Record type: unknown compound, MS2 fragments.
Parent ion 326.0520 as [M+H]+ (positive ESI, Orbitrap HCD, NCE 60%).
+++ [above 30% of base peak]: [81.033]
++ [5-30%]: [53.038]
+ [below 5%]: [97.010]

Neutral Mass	325.0442
Fragments	97.010 C5H5S+, 81.033 C5H5O+, 53.038 C4H5+
Formula	C14H15NO4S2
Smiles	O=C(Cc1cccs1)N1CC(S(=O)(=O)Cc2ccco2)C1
